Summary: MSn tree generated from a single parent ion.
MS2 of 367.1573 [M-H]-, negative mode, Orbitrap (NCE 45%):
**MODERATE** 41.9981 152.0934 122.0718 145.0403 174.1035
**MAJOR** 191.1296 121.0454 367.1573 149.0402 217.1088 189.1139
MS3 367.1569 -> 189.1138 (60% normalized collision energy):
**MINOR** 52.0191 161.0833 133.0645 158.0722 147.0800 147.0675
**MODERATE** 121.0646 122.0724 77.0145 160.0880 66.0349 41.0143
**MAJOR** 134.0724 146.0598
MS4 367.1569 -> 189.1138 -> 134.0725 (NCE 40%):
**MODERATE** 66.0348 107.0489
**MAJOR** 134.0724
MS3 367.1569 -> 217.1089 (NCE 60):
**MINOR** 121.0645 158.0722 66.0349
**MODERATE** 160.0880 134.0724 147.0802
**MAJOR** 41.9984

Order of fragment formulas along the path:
C20H20FN4O2- -(C10H7FO2)-> C10H13N4- -(C3H5N)-> C7H8N3-
C20H20FN4O2- -(C9H7FO)-> C11H13N4O-
- Composition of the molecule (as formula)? C20H21FN4O2
- Assigned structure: C1C(c2n[nH]c(C3CC3)n2)CCCN1C(=O)c1oc2ccc(F)cc2c1C
